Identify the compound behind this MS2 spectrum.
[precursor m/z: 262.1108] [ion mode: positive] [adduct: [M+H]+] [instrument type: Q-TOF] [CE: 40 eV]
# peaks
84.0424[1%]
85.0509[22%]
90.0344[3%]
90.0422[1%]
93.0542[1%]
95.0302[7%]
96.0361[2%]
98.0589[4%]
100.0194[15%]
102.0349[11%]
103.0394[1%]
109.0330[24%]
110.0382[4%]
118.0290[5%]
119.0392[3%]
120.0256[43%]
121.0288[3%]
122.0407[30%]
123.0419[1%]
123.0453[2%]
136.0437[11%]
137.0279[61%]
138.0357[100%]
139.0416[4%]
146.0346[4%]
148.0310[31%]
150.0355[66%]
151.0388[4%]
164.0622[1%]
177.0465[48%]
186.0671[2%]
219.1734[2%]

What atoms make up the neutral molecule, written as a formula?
C12H12FN5O
Which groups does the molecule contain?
nitrile, benzene ring, aryl fluoride
Structural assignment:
CCCn1nnnc1COc1ccc(C#N)c(F)c1
